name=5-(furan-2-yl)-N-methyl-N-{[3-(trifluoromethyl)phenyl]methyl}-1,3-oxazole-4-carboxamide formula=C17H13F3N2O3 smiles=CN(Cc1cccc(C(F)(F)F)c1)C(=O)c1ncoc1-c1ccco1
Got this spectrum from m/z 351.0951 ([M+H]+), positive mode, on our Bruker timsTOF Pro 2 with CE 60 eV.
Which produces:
78.0341/0.24
83.0291/0.05
95.0133/0.16
106.0293/1.00
109.0455/0.78
119.0297/0.13
139.0358/0.09 [C8H5F2+]
159.0422/0.95 [C8H6F3+]
162.0191/0.09 [C8H4NO3+]
177.0533/0.09
189.0515/0.05
209.0567/0.07
CCS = 172.5
